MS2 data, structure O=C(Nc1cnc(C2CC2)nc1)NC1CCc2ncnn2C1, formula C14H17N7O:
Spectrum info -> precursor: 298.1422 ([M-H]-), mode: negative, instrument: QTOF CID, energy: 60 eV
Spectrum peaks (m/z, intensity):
+++, 30-100%: m/z 134.072 [C7H8N3-],107.062 [C6H7N2-]
++, 5-30%: m/z 133.065,107.049,106.053 [C6H6N2-]
+, 0-5%: m/z 81.034 [C5H5O-],132.056 [C7H6N3-]
